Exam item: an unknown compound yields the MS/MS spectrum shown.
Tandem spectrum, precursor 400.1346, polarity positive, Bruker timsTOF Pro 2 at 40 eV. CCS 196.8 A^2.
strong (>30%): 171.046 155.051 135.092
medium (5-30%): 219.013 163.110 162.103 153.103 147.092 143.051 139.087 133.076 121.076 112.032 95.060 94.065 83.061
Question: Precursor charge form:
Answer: [M+H]+
Question: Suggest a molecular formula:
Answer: C17H22FN3O5S
Question: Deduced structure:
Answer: OCC1CN(S(=O)(=O)c2cc(OC)c(OC)cc2F)CC1c1cnn(C)c1
